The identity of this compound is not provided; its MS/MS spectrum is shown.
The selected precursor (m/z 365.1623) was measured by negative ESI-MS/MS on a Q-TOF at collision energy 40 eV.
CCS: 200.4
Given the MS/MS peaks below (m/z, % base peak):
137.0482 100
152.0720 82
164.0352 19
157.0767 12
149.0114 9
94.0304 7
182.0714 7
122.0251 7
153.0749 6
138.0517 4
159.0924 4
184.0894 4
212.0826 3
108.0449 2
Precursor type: [M-H]-. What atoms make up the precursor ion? C20H21N4O3-. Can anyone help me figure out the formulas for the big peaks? 164.0352 C8H6NO3-, 157.0767 C10H9N2-, 152.0720 C8H10NO2-. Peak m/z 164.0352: C8H6NO3-. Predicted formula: C20H22N4O3. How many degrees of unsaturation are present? 12. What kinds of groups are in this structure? amide, methoxy, aniline nitrogen, benzene ring, pyrazole. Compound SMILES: COc1cc(NC(=O)CNc2cc(-n3cccn3)ccc2C)cc(OC)c1.
